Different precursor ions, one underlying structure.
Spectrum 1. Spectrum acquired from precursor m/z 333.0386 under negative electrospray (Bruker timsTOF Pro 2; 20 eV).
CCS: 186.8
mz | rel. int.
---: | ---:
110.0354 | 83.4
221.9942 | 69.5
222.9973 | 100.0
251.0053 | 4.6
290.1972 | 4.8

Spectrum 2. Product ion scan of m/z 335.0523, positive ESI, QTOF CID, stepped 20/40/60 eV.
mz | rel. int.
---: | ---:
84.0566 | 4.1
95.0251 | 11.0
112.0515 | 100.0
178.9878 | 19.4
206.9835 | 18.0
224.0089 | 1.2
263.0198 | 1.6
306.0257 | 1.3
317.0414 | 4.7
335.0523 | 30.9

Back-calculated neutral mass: 334.0459 from 333.0386 as [M-H]-; 334.0450 from 335.0523 as [M+H]+.
Identify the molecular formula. C12H10ClF3N4O2. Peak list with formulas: from the [M+H]+ precursor, 317.0414 C12H9ClF3N4O+; 206.9835 C8H3ClF3O+; 178.9878 C7H3ClF3+; 84.0566 C3H6N3+. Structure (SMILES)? Nc1nnc(CCNC(=O)c2cc(Cl)cc(C(F)(F)F)c2)o1.
